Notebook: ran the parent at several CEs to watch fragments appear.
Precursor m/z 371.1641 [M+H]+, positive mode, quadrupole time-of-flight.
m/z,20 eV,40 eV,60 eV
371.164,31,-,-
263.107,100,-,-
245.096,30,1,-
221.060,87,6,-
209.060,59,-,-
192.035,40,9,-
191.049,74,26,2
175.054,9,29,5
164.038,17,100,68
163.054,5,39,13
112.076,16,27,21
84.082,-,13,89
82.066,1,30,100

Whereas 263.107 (C10H19N2O4S+) is the most intense fragment under gentle conditions, 82.066 (C5H8N+) prevails under harsh ones.
Question: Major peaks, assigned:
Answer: 263.107 C10H19N2O4S+; 245.096 C10H17N2O3S+; 192.035 C6H10NO4S+; 164.038 C5H10NO3S+; 112.076 C6H10NO+; 84.082 C5H10N+; 82.066 C5H8N+
Question: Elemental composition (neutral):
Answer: C17H26N2O5S
Question: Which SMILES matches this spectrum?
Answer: CCC(CNS(=O)(=O)N1CCC(C(=O)O)CC1)Oc1cccc(C)c1
Question: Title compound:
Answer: 1-{[2-(3-methylphenoxy)butyl]sulfamoyl}piperidine-4-carboxylic acid
